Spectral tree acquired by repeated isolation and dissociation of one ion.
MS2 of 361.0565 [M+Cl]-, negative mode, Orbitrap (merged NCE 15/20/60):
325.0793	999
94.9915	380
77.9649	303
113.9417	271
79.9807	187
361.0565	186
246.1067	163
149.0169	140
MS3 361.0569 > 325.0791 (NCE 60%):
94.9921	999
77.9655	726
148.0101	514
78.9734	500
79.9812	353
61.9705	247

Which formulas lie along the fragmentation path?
C13H18ClN4O2S2- -(ClH)-> C13H17N4O2S2-
1. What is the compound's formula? C13H18N4O2S2
2. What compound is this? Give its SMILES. NS(=O)(=O)NCC1CCCN(c2nc3ccccc3s2)C1
